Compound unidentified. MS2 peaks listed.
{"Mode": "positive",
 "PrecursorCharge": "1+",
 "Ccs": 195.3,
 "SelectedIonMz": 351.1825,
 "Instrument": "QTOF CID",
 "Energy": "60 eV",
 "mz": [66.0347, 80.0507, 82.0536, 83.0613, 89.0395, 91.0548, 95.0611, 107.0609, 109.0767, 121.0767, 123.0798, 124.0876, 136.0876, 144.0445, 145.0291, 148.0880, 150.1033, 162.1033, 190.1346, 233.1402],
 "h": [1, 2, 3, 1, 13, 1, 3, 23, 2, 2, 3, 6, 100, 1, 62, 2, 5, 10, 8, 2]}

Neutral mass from [M+H]+: 351.1825 - 1.0073 = 350.1752 Da.
Of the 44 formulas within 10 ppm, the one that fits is C20H22N4O2 (+2.7 ppm, RDBE 12).
Explaining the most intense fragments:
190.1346 C11H16N3+, loss of C9H7NO2
162.1033 C9H12N3+, loss of C11H11NO2
145.0291 C9H5O2+, loss of C11H18N4
136.0876 C7H10N3+, loss of C13H13NO2
124.0876 C6H10N3+, loss of C14H13NO2
107.0609 C6H7N2+, loss of C14H16N2O2
89.0395 C7H5+, loss of C13H18N4O2
Fragment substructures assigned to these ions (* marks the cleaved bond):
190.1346 *C1CCN(c2cc(C)nc(C)n2)CC1
145.0291 *C(=O)c1cc2ccccc2o1
124.0876 *N(*)c1cc(C)nc(C)n1
107.0609 *c1cc(C)nc(C)n1
Result: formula C20H22N4O2, SMILES Cc1cc(N2CCC(NC(=O)c3cc4ccccc4o3)CC2)nc(C)n1
